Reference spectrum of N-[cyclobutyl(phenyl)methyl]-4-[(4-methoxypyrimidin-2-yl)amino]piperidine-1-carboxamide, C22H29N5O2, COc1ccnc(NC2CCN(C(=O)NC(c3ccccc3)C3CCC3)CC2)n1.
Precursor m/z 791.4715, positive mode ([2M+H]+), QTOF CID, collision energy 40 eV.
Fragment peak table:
156.0528 4
223.0265 4
252.1462 42
396.2383 100
